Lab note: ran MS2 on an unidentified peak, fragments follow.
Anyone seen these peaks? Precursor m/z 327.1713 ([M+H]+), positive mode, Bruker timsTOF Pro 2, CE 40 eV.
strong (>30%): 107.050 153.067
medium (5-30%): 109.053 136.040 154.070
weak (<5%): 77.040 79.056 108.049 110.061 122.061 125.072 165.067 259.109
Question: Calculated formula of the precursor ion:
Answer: C19H23N2O3+
Question: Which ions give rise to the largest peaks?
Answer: 165.067 C8H9N2O2+, 153.067 C7H9N2O2+, 136.040 C7H6NO2+, 125.072 C6H9N2O+, 122.061 C7H8NO+, 109.053 C6H7NO+, 107.050 C7H7O+, 77.040 C6H5+
Question: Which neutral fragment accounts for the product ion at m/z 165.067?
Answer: C11H14O
Question: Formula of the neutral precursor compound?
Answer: C19H22N2O3
Question: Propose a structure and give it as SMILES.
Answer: C1CCCC1Oc1ccccc1CNC(=O)c1ccn(C)c(=O)c1
Question: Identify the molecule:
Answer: N-{[2-(cyclopentyloxy)phenyl]methyl}-1-methyl-2-oxo-1,2-dihydropyridine-4-carboxamide
